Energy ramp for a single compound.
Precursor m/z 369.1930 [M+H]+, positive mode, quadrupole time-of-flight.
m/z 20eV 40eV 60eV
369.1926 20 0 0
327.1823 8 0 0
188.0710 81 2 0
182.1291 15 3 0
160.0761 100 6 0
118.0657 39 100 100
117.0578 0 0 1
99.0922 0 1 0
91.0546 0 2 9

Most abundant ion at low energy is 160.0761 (C10H10NO+); at high energy it is 118.0657 (C8H8N+).
Which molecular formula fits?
C20H24N4O3
Report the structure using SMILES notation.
CC(=O)N1c2ccccc2CC1C(=O)N1CCN(Cc2cc(C)no2)CC1
